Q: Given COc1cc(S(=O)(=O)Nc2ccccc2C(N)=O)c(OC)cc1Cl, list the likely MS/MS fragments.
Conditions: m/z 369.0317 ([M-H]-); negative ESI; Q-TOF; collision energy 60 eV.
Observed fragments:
BIG PEAKS: 117.0459; 155.9859; 168.0452; 196.0403; 257.0115 | MID-SIZE PEAKS: 156.9702; 215.0146; 232.0172
